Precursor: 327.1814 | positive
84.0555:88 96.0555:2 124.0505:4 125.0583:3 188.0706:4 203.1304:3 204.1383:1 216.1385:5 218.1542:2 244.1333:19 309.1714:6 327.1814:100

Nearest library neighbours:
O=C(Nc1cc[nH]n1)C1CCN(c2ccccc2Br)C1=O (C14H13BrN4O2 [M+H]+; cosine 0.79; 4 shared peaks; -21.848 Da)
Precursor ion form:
[M+H]+
Deduce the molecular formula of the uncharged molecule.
C18H22N4O2
Ring/double-bond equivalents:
10
What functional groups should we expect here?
amide; benzene ring; indole; imidazole
SMILES:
CC(C)CCn1ccc2c(OCC(=O)Nc3ncc[nH]3)cccc21
MS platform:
Orbitrap ID-X
Collision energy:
20% (normalized)
